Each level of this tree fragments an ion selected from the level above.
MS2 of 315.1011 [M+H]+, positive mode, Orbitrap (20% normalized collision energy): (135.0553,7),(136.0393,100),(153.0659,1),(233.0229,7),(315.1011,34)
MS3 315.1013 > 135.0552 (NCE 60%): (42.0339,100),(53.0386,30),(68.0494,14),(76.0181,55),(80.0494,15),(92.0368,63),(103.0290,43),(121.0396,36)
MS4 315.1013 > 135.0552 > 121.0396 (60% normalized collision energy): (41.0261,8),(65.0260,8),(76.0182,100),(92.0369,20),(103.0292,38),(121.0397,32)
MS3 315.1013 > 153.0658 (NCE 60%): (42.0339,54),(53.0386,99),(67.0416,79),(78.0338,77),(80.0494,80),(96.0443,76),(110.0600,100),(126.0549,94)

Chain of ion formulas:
C13H19N2O5S+ -(C6H12O4S)-> C7H7N2O+ -(CH2)-> C6H5N2O+
C13H19N2O5S+ -(C6H10O3S)-> C7H9N2O2+
{"formula": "C13H18N2O5S", "smiles": "Cn1cc(C(=O)NS(=O)(=O)CC2CCCCO2)ccc1=O", "name": "1-methyl-N-[(oxan-2-yl)methanesulfonyl]-6-oxo-1,6-dihydropyridine-3-carboxamide"}
